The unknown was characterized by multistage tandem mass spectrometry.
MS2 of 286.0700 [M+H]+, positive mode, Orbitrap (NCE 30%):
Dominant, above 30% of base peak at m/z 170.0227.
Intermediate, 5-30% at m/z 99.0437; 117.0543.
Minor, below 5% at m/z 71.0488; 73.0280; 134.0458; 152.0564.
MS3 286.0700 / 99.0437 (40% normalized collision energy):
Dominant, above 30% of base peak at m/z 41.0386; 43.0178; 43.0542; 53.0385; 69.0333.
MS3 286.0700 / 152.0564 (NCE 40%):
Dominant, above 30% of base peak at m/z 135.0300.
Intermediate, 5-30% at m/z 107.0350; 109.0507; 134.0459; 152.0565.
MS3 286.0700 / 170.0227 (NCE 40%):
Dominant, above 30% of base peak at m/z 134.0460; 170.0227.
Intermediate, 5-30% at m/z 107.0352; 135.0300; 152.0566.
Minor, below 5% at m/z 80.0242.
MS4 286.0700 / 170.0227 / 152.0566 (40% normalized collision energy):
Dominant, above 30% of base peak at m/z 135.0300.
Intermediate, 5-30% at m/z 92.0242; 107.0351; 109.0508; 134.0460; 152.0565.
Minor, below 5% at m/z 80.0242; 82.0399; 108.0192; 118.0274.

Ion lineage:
C10H13ClN5O3+, minus C5H6ClN5O gives C5H7O2+
C10H13ClN5O3+, minus C5H8O3 gives C5H5ClN5+
{"formula": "C10H12ClN5O3", "smiles": "Nc1nc(Cl)nc2c1ncn2C1CC(O)C(CO)O1", "name": "Cladribine"}
